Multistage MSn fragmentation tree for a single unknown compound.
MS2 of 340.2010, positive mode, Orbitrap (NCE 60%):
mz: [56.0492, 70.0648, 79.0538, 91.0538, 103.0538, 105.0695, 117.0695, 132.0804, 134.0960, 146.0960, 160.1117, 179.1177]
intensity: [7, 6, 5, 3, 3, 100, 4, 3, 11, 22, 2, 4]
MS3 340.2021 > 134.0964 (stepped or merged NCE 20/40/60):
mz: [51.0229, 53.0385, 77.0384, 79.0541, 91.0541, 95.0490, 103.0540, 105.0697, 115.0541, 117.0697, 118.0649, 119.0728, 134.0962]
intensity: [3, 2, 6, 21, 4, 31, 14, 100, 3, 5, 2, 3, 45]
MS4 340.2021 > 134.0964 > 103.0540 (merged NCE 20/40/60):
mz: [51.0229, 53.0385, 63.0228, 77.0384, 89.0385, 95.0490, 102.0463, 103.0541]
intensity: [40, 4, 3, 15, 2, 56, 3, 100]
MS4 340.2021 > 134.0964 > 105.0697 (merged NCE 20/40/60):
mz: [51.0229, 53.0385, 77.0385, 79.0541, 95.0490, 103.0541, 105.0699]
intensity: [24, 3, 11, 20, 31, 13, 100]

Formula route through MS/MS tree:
C20H26N3O2+ -(C11H14N2O2)-> C9H12N+ -(CH5N)-> C8H7+
C20H26N3O2+ -(C11H14N2O2)-> C9H12N+ -(CH3N)-> C8H9+
{"adduct": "[M+H]+", "formula": "C20H25N3O2", "smiles": "n1oc2c(c1CN1CCCNC(=O)C1Cc1ccccc1)CCCC2"}
